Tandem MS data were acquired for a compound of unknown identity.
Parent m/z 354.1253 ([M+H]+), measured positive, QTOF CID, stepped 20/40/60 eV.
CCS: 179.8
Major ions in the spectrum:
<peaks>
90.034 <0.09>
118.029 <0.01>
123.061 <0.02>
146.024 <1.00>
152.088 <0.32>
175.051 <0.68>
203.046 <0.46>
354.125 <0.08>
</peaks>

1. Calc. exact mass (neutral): 353.1176
2. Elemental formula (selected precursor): C19H17FN3O3+
3. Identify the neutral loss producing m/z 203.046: C9H10FN
4. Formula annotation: C19H16FN3O3
5. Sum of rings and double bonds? 13
6. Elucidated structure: O=C(Cn1c(=O)[nH]c2ccccc2c1=O)N1CCc2ccc(F)cc2C1
7. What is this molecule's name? 3-[2-(7-fluoro-1,2,3,4-tetrahydroisoquinolin-2-yl)-2-oxoethyl]-1,2,3,4-tetrahydroquinazoline-2,4-dione
